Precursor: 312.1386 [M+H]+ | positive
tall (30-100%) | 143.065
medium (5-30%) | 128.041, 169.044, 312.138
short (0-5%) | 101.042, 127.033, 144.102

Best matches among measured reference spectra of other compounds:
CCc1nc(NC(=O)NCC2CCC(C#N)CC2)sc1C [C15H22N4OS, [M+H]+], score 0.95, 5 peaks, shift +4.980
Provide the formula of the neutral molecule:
C14H21N3O3S
What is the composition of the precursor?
C14H22N3O3S+
Structure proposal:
CCc1nc(NC(=O)NC2CCC(C(=O)O)CC2)sc1C
Which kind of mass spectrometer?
Bruker timsTOF Pro 2
Collision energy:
20/40/60 eV combined
Collision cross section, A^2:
173.3
